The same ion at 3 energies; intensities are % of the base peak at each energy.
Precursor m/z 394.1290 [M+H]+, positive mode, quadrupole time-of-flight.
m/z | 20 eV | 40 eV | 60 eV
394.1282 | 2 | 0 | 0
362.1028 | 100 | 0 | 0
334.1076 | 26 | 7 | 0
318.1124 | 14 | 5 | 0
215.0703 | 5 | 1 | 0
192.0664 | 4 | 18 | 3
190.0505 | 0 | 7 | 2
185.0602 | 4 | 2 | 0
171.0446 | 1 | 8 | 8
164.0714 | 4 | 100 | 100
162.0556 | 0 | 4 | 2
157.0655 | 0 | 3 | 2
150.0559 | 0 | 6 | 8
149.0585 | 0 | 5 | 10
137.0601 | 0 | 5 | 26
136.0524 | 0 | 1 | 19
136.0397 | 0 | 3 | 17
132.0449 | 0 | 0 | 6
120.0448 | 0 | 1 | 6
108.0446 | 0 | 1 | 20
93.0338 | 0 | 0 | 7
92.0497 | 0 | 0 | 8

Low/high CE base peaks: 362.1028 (C21H16NO5+) / 164.0714 (C9H10NO2+).
Peak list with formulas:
362.1028 C21H16NO5+; 334.1076 C20H16NO4+; 318.1124 C20H16NO3+; 192.0664 C10H10NO3+; 164.0714 C9H10NO2+; 137.0601 C8H9O2+; 136.0524 C8H8O2+; 136.0397 C7H6NO2+
What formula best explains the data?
C22H19NO6
SMILES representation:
COC(=O)c1ccc2ccccc2c1OCC(=O)Nc1ccc2c(c1)OCCO2
